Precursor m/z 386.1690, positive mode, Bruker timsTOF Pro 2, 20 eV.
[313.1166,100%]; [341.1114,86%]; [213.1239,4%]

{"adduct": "[M+H]+", "neutral_mass": "385.1613", "formula": "C18H22F3N3O3", "fragments": "341.1114 C16H16F3N2O3+, 313.1166 C15H16F3N2O2+, 213.1239 C10H17N2O3+", "smiles": "CCNC(=O)CN(CC)C(=O)C1CC(=O)N(c2cccc(C(F)(F)F)c2)C1"}
